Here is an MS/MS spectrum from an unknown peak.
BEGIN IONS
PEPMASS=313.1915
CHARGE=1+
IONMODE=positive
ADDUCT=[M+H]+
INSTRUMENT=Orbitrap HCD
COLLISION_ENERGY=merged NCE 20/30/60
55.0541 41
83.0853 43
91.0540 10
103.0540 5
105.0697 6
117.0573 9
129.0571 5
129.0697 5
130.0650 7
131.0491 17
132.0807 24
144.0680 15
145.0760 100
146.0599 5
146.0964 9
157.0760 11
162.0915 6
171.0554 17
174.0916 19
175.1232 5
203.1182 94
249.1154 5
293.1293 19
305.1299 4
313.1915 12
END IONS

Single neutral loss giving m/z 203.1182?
C7H10O
Anyone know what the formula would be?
C19H24N2O2
SMILES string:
O=C(C1CCCCC1)N1CC(=O)N2CCc3ccccc3C2C1
Give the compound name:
Praziquantel
